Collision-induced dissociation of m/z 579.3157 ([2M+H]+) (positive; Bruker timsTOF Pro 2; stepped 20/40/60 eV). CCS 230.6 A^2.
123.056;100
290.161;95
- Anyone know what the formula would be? C14H19N5O2
- Which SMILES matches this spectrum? C1CCC(Oc2cn[nH]c2)C1NC(=O)c1cnn(C)c1C
- Best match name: 1,5-dimethyl-N-[(1S,2R)-2-(1H-pyrazol-4-yloxy)cyclopentyl]-1H-pyrazole-4-carboxamide
